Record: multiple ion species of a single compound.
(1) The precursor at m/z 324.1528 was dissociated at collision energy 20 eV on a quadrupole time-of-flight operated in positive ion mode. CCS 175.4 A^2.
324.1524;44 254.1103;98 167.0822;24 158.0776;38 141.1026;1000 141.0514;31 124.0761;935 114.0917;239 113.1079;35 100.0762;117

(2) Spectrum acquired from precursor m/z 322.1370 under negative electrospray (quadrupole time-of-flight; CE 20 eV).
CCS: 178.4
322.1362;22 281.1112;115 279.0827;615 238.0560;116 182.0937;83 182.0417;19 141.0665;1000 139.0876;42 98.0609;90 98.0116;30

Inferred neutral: 323.1455 from 324.1528 as [M+H]+; 323.1443 from 322.1370 as [M-H]-
Chemical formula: C16H19F2N3O2. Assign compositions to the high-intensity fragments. from the [M-H]- precursor, 279.0827 C13H11F2N3O2-, 182.0937 C8H12N3O2-, 139.0876 C7H11N2O-. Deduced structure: Cc1noc(C(C)C)c1NC(=O)NCCc1cc(F)cc(F)c1.
